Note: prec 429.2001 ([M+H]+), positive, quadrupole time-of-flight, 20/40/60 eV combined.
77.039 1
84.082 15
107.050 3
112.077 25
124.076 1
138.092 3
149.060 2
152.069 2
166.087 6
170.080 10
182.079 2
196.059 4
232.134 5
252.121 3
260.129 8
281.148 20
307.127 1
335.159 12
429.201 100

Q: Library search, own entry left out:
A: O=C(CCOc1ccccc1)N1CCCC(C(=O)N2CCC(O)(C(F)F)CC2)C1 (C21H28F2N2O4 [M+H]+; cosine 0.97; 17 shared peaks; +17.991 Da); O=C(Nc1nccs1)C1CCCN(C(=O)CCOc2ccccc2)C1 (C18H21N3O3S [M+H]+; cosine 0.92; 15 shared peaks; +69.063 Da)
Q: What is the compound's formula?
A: C21H27F3N2O4
Q: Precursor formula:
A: C21H28F3N2O4+
Q: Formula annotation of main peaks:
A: 281.148 C12H20F3N2O2+, 112.077 C6H10NO+, 84.082 C5H10N+
Q: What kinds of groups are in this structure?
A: amide, alcohol, benzene ring, piperidine, trifluoromethyl
Q: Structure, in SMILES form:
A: O=C(CCOc1ccccc1)N1CCCC(C(=O)N2CCC(O)(C(F)(F)F)CC2)C1
